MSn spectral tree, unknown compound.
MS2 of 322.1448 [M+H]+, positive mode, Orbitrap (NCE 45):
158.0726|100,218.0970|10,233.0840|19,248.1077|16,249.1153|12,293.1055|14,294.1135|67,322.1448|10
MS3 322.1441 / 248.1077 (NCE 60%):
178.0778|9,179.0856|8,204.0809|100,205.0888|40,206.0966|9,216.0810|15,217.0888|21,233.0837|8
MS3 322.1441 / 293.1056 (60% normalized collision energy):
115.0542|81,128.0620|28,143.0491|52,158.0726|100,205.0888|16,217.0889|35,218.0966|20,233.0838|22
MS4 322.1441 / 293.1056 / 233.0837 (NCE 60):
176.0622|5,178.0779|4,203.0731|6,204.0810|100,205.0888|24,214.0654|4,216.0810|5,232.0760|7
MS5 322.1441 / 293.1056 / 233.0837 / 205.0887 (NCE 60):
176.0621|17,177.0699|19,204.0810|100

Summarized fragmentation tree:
C20H20NO3+, minus C3H6O2 gives C17H14NO+
C20H20NO3+, minus C2H5 gives C18H15NO3+, minus C2H4O2 gives C16H11NO+, minus CO gives C15H11N+
Which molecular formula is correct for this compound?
C20H19NO3
Library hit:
CDC25B-IN-1
2D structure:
CCOC(=O)c1cccc(Nc2cc(OC)cc3ccccc23)c1
